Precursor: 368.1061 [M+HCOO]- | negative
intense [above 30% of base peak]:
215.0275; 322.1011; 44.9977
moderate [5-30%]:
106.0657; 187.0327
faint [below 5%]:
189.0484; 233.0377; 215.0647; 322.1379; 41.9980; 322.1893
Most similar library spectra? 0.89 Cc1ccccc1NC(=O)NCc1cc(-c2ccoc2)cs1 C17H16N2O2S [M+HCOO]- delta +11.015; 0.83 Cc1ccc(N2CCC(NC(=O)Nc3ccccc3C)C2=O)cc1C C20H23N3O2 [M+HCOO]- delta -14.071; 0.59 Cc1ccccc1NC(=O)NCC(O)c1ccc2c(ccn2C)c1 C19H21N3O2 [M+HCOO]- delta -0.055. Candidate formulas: C15H15F2N3O3 (-0.8 ppm), C17H19ClFNO2 (-2.9 ppm), C11H22N3O4PS (+3.2 ppm), C18H17N3OS (-4.1 ppm), C12H16F3N3O4 (-4.3 ppm); 28 CHNOPSFCl formulas within 5 ppm. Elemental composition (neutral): C18H17N3OS. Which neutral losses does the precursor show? CH2O2 (formic acid from the adduct) to 322.1011. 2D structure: Cc1cccc(NC(=O)NCc2cncc(-c3ccsc3)c2)c1. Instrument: Orbitrap ID-X. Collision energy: NCE 20.
